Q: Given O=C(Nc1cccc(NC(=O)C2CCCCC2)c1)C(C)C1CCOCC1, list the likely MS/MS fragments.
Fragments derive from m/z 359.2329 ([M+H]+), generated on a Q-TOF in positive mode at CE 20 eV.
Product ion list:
   Product m/z  Abundance (%)            Ion
--------------------------------------------
       83.0502             10         C5H7O+
       97.0656              8         C6H9O+
      113.0969              3        C7H13O+
      141.0919             15       C8H13O2+
      219.1500            100     C13H19N2O+
      359.2334              4    C21H31N2O3+
